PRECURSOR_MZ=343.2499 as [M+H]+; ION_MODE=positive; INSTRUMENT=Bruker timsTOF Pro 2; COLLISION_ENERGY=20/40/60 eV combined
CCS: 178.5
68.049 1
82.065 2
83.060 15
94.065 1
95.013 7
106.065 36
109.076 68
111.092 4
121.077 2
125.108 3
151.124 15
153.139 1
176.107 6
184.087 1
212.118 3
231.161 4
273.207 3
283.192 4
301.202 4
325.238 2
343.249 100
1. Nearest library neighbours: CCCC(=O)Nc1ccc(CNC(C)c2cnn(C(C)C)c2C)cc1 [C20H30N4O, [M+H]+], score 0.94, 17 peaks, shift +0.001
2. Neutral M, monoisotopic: 342.2420
3. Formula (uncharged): C20H30N4O
4. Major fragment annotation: 151.124 C9H15N2+, 109.076 C6H9N2+, 106.065 C7H8N+
5. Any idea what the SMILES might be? Cc1c(C(C)NCc2ccc(NC(=O)C(C)C)cc2)cnn1C(C)C
